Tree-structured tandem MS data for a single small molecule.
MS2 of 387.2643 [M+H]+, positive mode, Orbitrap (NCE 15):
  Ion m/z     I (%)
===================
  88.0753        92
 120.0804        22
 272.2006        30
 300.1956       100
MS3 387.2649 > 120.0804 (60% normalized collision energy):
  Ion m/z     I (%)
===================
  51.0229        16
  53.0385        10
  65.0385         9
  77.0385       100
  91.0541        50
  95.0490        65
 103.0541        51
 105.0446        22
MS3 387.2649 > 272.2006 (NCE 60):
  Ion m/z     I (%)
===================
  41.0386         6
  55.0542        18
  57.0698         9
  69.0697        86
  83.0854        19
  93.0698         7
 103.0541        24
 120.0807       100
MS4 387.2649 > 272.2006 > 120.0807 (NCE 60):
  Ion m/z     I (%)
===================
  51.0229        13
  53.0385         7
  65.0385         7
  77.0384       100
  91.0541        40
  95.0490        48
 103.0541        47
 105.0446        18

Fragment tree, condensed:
C23H35N2O3+ -(C15H25NO3)-> C8H10N+
C23H35N2O3+ -(C5H9NO2)-> C18H26NO+ -(C10H16O)-> C8H10N+
- So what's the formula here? C23H34N2O3
- Predicted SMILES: CC(C)C1CCC(C(=O)NC(Cc2ccccc2)C(=O)N2CCOCC2)CC1
